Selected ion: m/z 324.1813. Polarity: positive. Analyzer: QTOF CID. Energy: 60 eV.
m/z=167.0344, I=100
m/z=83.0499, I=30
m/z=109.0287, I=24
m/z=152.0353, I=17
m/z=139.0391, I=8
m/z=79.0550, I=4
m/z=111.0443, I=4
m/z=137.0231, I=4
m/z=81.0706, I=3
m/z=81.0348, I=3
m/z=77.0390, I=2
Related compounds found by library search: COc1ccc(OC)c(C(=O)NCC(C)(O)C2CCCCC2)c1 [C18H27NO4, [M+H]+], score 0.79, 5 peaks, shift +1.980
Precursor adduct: [M+H]+
Composition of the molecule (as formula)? C17H25NO5
Major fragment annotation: 167.0344 C8H7O4+; 152.0353 C7H6NO3+; 139.0391 C7H7O3+; 137.0231 C7H5O3+; 111.0443 C6H7O2+; 109.0287 C6H5O2+; 83.0499 C5H7O+; 79.0550 C6H7+
Predicted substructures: ester, amide, methoxy, furan
Putative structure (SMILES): COC(=O)c1oc(C(=O)NCC(C)(C)C2CCOCC2)cc1C
